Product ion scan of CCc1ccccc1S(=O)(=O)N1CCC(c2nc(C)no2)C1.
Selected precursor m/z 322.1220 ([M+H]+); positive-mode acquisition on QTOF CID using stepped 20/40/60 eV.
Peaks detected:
322.1227 100% C15H20N3O3S+; 216.0443 5%; 169.0324 17% C8H9O2S+; 152.0826 13% C7H10N3O+; 105.0704 86% C8H9+; 103.0549 19% C8H7+; 83.0245 3% C3H3N2O+; 79.0547 18% C6H7+; 77.0389 18% C6H5+
Collision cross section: 169.7
